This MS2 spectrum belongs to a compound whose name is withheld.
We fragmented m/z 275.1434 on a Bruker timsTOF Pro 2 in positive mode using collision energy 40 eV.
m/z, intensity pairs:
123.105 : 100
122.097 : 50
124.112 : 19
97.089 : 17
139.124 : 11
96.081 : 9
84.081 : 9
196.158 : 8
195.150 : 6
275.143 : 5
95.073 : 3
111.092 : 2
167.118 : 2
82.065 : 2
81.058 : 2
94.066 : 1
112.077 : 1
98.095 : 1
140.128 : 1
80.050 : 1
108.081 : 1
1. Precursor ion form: [M+H]+
2. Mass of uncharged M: 274.1351
3. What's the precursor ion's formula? C12H23N2O3S+
4. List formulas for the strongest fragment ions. 139.124 C8H15N2+, 123.105 C8H13N+, 122.097 C8H12N+, 97.089 C6H11N+, 96.081 C6H10N+
5. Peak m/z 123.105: C8H13N+
6. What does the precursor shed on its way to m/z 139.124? C4H8O3S
7. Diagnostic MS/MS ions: 84.081 = tetrahydropyridinium (piperidine type)
8. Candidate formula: C12H22N2O3S
9. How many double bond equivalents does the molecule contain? 3
10. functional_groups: amide; tertiary amine; piperidine; pyrrolidine
11. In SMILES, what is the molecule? CC(C(=O)NC1CCN2CCCCC12)S(C)(=O)=O
